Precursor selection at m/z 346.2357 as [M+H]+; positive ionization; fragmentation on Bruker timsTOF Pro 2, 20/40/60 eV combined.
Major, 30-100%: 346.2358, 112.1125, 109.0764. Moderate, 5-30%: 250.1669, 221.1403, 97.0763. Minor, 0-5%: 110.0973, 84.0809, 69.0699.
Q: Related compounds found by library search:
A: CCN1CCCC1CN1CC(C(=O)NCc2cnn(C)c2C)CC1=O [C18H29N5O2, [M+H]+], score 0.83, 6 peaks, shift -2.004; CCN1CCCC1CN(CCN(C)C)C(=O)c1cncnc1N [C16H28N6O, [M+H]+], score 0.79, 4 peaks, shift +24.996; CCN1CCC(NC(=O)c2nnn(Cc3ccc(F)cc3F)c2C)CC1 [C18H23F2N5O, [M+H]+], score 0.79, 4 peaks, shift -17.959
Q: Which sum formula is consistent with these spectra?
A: C17H27N7O
Q: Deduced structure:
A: Cc1c(CNC(=O)Nc2cnn(CCN3CCCCC3)c2)cnn1C
